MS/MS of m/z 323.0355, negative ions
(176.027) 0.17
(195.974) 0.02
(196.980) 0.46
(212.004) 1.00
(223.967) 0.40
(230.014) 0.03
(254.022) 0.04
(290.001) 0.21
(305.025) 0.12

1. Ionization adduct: [M-H]-
2. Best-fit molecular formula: C15H14Cl2N2O2
3. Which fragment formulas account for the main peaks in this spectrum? 305.025 C15H11Cl2N2O-; 290.001 C14H8Cl2N2O-; 223.967 C10H4Cl2NO-; 212.004 C10H8Cl2N-; 176.027 C10H7ClN-
4. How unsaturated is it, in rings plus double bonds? 9
5. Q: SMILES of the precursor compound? CN(C(=O)c1cc[nH]c1)C1c2cc(Cl)cc(Cl)c2CC1O
6. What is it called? N-(4,6-dichloro-2-hydroxy-2,3-dihydro-1H-inden-1-yl)-N-methyl-1H-pyrrole-3-carboxamide
7. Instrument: Bruker timsTOF Pro 2
8. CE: 40 eV
9. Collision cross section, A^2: 174.3
